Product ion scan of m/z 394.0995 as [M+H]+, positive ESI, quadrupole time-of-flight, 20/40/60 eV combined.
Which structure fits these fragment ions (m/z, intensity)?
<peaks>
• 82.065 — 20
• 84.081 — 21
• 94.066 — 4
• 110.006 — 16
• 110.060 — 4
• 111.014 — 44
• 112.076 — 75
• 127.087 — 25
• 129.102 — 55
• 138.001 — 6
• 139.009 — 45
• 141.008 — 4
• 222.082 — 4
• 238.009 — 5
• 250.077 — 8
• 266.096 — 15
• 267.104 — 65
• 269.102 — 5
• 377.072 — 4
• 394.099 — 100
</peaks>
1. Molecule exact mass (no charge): 393.0914
2. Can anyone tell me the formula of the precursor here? C18H21ClN3O3S+
3. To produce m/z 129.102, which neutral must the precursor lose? C12H8ClNO2S
4. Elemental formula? C18H20ClN3O3S
5. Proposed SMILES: NC(=O)C1CCN(C(=O)Cc2csc(COc3ccc(Cl)cc3)n2)CC1
